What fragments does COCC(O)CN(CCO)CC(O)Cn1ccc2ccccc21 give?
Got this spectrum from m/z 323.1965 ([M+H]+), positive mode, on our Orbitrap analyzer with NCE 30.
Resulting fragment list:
High:
132.080 [C9H10N+]
Mid:
323.196 [C17H27N2O4+] 130.065 [C9H8N+] 88.075 [C4H10NO+] 162.112 [C7H16NO3+] 144.080 [C10H10N+] 156.081 [C11H10N+]
